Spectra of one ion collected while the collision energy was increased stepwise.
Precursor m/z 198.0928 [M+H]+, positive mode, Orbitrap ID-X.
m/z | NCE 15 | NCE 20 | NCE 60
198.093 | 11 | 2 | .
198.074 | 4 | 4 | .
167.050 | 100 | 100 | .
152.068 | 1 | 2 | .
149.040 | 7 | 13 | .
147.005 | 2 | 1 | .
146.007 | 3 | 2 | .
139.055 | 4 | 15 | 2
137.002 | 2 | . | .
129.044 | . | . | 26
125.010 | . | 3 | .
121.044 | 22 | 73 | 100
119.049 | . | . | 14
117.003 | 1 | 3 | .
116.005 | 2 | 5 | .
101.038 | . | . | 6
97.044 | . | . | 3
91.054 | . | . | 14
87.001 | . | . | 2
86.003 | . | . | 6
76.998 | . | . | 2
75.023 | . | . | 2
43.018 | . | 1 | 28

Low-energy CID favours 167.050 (C9H8FO2+), whereas high-energy CID favours 121.044 (C8H6F+).
Which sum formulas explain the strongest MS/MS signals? 167.050 C9H8FO2+, 149.040 C9H6FO+, 139.055 C8H8FO+, 121.044 C8H6F+, 119.049 C8H7O+, 43.018 C2H3O+
Molecular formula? C10H12FNO2
Output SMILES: c1cc(C(C)(NC)C(=O)O)ccc1F
